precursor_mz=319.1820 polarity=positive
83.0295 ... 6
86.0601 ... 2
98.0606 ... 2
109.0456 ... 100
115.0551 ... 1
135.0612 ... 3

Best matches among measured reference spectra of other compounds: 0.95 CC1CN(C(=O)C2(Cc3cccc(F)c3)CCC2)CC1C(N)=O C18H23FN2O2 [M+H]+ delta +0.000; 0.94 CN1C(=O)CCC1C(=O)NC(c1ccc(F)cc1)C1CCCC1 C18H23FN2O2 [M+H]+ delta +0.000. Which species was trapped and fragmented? [M+H]+. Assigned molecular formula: C18H23FN2O2. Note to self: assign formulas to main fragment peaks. 135.0612 C9H8F+, 109.0456 C7H6F+. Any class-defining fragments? 109.0456 = fluorobenzyl. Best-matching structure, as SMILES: NC(=O)C1CCN(C(=O)C2(c3ccc(F)cc3)CCCCC2)C1. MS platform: Bruker timsTOF Pro 2. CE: 60 eV. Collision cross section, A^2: 171.5.
